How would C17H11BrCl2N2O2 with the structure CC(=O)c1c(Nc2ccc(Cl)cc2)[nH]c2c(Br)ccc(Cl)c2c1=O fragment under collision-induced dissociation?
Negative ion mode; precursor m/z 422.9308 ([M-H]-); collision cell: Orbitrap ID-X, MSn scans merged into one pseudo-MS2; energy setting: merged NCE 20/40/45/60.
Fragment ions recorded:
422.929  100% C17H10BrCl2N2O2- / 380.919  17% C15H8BrCl2N2O- / 300.993  3% C15H7Cl2N2O- / 228.917  17% / 203.921  3% / 191.945  2% / 151.007  2% / 148.991  3% / 147.996  9% / 78.919  44% Br- / 65.998  4%
